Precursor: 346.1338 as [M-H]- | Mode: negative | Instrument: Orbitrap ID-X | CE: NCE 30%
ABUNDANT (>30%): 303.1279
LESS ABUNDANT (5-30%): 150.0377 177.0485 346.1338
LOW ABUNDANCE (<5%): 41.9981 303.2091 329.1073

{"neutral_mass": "347.1416", "precursor_ion": "C16H20N5O2S-", "fragments": "303.1279 C15H19N4OS-, 177.0485 C9H9N2S-, 150.0377 C8H8NS-", "neutral_losses": "CHNO (isocyanic acid) to 303.1279", "formula": "C16H21N5O2S", "rdbe": "9", "groups": "amide; tertiary amine; nitrile; urea; pyrrolidine; thiophene", "smiles": "N#Cc1c(NC(=O)CN2CCC(NC(N)=O)C2)sc2c1CCCC2"}
